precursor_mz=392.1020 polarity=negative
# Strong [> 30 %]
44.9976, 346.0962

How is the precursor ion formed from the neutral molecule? [M+HCOO]-. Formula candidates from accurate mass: C10H17F4N5O2S (-0.3 ppm), C17H18ClN3O3 (+0.4 ppm), C15H20ClF2N3S (+1.0 ppm), C16H10FN9 (-1.5 ppm), C13H16F3N5OS (+3.0 ppm); 38 CHNOPSFCl formulas within 5 ppm. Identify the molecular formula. C17H18ClN3O3. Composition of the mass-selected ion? C18H19ClN3O5-. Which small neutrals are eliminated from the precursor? CH2O2 (formic acid from the adduct) to 346.0962. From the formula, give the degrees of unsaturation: 10. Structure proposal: CCOc1ccc(C(=O)NCCNC(=O)c2ccccn2)cc1Cl. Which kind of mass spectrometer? Orbitrap ID-X. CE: 20% (normalized).
